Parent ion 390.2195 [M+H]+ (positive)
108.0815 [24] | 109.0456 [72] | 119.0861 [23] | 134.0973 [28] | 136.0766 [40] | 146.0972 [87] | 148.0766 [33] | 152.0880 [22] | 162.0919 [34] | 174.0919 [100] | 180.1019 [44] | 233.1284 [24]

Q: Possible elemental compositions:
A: C12H31N5O9 (+0.1 ppm), C12H30F2N7O3P (+1.7 ppm), C21H28FN3O3 (+1.9 ppm), C21H28F5N (-5.1 ppm), C16H34F2NO5P (-5.2 ppm); 62 CHNOPSFCl formulas within 10 ppm
Q: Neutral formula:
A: C21H28FN3O3
Q: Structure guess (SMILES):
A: CC(=O)NCC12CC(C(=O)N(C)Cc3cccc(F)c3)(C1)C1(CCNCC1)O2
Q: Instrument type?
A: Bruker timsTOF Pro 2
Q: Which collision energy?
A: 40 eV
Q: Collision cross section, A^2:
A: 193.0
